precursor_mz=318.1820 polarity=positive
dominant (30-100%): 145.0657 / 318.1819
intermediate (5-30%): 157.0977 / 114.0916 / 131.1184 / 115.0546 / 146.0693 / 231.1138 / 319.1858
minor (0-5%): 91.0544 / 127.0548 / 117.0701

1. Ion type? [M+H]+
2. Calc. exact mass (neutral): 317.1739
3. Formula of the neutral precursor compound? C17H23N3O3
4. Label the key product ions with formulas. 157.0977 C7H13N2O2+; 145.0657 C10H9O+; 114.0916 C6H12NO+
5. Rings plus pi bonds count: 8
6. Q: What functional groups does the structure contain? tertiary amine; urea; benzene ring; morpholine; furan
7. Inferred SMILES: Cc1c(CNC(=O)NCCN2CCOCC2)oc2ccccc12
8. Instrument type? Bruker timsTOF Pro 2
9. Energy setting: 20/40/60 eV combined
10. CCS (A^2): 175.6
